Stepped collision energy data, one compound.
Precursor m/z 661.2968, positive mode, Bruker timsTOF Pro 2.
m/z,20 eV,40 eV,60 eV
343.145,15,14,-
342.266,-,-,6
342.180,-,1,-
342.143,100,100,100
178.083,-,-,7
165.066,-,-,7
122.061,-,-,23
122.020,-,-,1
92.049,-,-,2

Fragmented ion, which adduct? [2M+Na]+. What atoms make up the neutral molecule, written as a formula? C16H21N3O4. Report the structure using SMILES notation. COc1cccnc1CNC(=O)c1cc(COC(C)(C)C)on1.
